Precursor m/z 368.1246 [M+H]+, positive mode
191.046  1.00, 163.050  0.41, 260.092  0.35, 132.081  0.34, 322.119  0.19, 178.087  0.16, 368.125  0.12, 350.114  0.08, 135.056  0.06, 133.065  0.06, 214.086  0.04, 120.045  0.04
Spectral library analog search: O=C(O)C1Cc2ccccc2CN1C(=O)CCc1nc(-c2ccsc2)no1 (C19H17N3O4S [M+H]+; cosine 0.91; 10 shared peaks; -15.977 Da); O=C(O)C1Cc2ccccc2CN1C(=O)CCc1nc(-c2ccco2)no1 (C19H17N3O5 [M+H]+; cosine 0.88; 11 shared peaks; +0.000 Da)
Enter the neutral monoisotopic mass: 367.1168
Candidate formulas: C19H17N3O5 (+1.4 ppm), C19H17F4NO2 (-6.0 ppm), C14H23F2N3O2S2 (-7.2 ppm), C15H27ClNO3PS (+9.7 ppm); 107 CHNOPSFCl formulas within 10 ppm
Write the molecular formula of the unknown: C19H17N3O5
Identify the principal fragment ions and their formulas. 191.046 C9H7N2O3+, 163.050 C8H7N2O2+, 132.081 C9H10N+
Compound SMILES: O=C(O)C1Cc2ccccc2CN1C(=O)CCc1nc(-c2ccoc2)no1
Name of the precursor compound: 2-{3-[3-(furan-3-yl)-1,2,4-oxadiazol-5-yl]propanoyl}-1,2,3,4-tetrahydroisoquinoline-3-carboxylic acid
MS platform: Bruker timsTOF Pro 2
Energy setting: 20 eV
Collision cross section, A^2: 185.0
